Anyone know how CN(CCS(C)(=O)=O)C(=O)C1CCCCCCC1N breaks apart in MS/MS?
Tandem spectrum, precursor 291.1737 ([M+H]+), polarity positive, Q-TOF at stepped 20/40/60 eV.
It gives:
95.017 9 C2H7O2S+
109.102 5 C8H13+
138.059 100 C4H12NO2S+
154.124 12 C9H16NO+
274.148 2 C13H24NO3S+
291.174 68 C13H27N2O3S+
CCS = 164.3
